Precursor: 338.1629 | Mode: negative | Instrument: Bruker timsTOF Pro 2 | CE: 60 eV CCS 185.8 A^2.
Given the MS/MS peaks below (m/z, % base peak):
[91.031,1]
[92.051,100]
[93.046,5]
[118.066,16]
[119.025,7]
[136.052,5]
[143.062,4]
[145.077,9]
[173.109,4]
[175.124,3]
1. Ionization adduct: [M-H]-
2. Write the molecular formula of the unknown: C18H21N5O2
3. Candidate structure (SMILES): NC(=O)c1ccc(NC(=O)N2CCCC(Nc3ccccc3)C2)cn1
